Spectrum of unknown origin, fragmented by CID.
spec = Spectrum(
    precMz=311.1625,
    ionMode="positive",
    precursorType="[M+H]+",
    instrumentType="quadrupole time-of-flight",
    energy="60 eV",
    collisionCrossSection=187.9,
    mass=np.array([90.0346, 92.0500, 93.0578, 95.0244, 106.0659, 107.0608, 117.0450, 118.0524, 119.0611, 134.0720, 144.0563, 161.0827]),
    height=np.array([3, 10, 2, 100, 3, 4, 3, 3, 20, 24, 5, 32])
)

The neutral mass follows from [M+H]+ as 311.1625 - 1.0073 = 310.1552 Da.
Taking C16H18N6O from the 32 candidates at 10 ppm (+3.3 ppm error, RDBE 11).
The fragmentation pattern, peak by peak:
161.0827 C8H9N4+, loss of C8H10N2O
134.0720 C7H8N3+, loss of C9H11N3O
119.0611 C7H7N2+, loss of C9H12N4O
95.0244 C4H3N2O+, loss of C12H16N4
92.0500 C6H6N+, loss of C10H13N5O
Identified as 1-tert-butyl-N-[3-(4H-1,2,4-triazol-3-yl)phenyl]-1H-pyrazole-4-carboxamide (C16H18N6O); SMILES: CC(C)(C)n1cc(C(=O)Nc2cccc(-c3nnc[nH]3)c2)cn1
